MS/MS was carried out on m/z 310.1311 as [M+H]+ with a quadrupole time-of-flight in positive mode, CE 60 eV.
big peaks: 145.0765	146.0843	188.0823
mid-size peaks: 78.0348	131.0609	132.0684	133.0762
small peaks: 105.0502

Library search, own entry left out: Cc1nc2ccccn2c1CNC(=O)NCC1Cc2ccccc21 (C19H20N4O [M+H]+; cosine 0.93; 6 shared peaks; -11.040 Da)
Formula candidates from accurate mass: C8H19F4N5OS (-2.7 ppm), C16H15N5O2 (+4.0 ppm), C13H25ClNO3P (-7.2 ppm); 31 CHNOPSFCl formulas within 10 ppm
Which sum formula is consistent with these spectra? C16H15N5O2
Q: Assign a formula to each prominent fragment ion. 146.0843 C9H10N2+; 145.0765 C9H9N2+; 131.0609 C8H7N2+
Predicted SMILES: CCn1cc(C#N)c(=O)n(Cc2c(C)nc3ccccn23)c1=O
